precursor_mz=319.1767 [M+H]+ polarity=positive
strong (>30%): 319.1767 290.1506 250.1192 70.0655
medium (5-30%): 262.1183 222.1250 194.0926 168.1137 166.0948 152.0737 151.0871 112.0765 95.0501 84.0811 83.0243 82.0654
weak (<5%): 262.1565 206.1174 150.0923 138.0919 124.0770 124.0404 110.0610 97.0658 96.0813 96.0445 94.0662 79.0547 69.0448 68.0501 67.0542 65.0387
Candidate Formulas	C16H22N4O3 (+0.7 ppm), C11H23ClN8O (+3.4 ppm), C10H23N8O2P (+4.0 ppm), C16H25ClF2N2 (+6.3 ppm); 24 CHNOPSFCl formulas within 10 ppm
Formula	C16H22N4O3
Fragments	290.1506 C15H20N3O3+, 250.1192 C12H16N3O3+, 70.0655 C4H8N+
Rdbe	8
Smiles	C1CC1N1CC(C(=O)N2CCC(c3nc(C)no3)CC2)CC1=O
Instrument	Bruker timsTOF Pro 2
Collision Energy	stepped 20/40/60 eV
Ccs	166.9
